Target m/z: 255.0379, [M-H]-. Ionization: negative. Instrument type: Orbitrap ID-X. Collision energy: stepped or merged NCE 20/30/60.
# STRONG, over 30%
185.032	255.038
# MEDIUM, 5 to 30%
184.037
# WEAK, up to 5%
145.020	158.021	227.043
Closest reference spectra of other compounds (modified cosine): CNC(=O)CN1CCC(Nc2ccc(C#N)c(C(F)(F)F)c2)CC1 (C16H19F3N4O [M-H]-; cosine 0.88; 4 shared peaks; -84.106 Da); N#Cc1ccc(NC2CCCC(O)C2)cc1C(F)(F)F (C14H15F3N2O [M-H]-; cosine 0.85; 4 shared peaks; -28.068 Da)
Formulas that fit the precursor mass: C9H18ClO2PS (-0.7 ppm), C16H10ClF (-1.3 ppm), C11H7F3N2O2 (-3.1 ppm), C8H8N4O6 (+3.1 ppm), C8H16O5S2 (+4.9 ppm); 15 CHNOPSFCl formulas within 5 ppm
Best-fit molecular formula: C11H7F3N2O2
How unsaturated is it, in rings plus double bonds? 8
Which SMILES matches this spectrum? CC(=O)C(=O)Nc1ccc(C#N)c(C(F)(F)F)c1
Q: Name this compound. N-[4-CYANO-3-(TRIFLUOROMETHYL)PHENYL]-2-OXOPROPANAMIDE
